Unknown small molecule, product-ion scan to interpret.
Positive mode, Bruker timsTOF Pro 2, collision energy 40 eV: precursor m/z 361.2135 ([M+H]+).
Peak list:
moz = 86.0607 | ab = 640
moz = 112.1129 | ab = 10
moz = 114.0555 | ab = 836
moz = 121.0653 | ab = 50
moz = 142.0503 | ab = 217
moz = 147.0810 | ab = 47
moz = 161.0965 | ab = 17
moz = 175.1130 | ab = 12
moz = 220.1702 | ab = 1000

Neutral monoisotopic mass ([M+H]+): 361.2135 - 1.0073 = 360.2062 Da
Neutral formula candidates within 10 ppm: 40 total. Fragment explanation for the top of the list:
C13H28N8O2S +1.8 ppm, 100%
C20H28N2O4 +3.7 ppm, 100%
C15H26F2N6O2 -6.4 ppm, 100%
C14H29N6O3P +6.5 ppm, 100%
Rather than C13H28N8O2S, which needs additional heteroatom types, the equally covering C20H28N2O4 is selected (+3.7 ppm, RDBE 8).
Annotated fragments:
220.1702 C14H22NO+, loss of C6H7NO3
142.0503 C6H8NO3+, loss of C14H21NO
121.0653 C8H9O+, loss of C12H20N2O3; methoxybenzyl
114.0555 C5H8NO2+, loss of C15H21NO2
86.0607 C4H8NO+, loss of C16H21NO3
Output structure COc1ccc(CCC2CCN(C(=O)CN3CCOCC3=O)CC2)cc1, formula C20H28N2O4.
